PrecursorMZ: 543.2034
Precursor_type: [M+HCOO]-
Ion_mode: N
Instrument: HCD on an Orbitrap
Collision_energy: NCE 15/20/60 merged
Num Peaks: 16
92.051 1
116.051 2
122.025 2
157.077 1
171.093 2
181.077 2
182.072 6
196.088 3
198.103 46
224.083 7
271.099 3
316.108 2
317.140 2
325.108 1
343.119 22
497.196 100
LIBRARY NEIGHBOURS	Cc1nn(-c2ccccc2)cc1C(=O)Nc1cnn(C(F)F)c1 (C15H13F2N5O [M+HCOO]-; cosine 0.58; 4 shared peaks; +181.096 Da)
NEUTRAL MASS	498.2056
FORMULA	C32H26N4O2
FRAGMENTS	497.196 C32H25N4O2-; 343.119 C20H15N4O2-; 198.103 C12H12N3-
GROUPS	amide, benzene ring, imidazole
SMILES	Cc1nc2c([nH]1)CCN(C(=O)c1ccc(NC(=O)c3ccccc3-c3ccccc3)cc1)c1ccccc1-2
NAME	Conivaptan
